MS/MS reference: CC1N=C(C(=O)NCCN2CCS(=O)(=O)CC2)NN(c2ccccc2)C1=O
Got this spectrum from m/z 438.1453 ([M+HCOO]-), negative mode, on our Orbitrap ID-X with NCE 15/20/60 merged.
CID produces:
strong (>30%): 392.1394 [C17H22N5O4S-] 92.0501 [C6H6N-] 188.0821 67.0297 [C3H3N2-]
medium (5-30%): 95.0246 [C4H3N2O-] 117.0454 [C7H5N2-]
weak (<5%): 146.0606 [C9H8NO-] 133.0113 41.0141 [CHN2-]
